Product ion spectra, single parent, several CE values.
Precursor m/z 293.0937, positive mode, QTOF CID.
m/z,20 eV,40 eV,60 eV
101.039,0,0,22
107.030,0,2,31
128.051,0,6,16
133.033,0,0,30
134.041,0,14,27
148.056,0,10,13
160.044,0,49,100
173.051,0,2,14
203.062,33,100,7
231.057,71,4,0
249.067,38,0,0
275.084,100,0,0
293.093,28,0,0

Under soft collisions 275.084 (C14H12FN2O3+) leads; under hard collisions 160.044 (C9H5FN2+) leads.
ADDUCT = [M+H]+
FRAGMENTS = 275.084 C14H12FN2O3+; 249.067 C12H10FN2O3+; 231.057 C12H8FN2O2+; 203.062 C11H8FN2O+; 173.051 C10H6FN2+; 160.044 C9H5FN2+
FORMULA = C14H13FN2O4
SMILES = Cc1cc(=O)c(C(=O)OCCO)nn1-c1ccccc1F
